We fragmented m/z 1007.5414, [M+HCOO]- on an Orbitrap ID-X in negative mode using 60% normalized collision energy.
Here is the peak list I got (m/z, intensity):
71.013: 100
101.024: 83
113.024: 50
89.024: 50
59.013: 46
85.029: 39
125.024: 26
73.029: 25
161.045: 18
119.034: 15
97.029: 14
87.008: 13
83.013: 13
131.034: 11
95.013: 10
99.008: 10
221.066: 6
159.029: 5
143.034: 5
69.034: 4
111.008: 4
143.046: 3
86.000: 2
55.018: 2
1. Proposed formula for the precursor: C49H83O21-
2. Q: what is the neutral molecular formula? C48H82O19
3. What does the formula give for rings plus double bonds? 8
4. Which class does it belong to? Lipids and lipid-like molecules > Steroids and steroid derivatives
5. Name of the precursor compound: Mogroside III A1
6. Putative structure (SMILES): CC(CCC(OC1OC(COC2OC(CO)C(O)C(O)C2O)C(O)C(O)C1OC1OC(CO)C(O)C(O)C1O)C(C)(C)O)C1CCC2(C)C3CC=C4C(CCC(O)C4(C)C)C3(C)C(O)CC12C
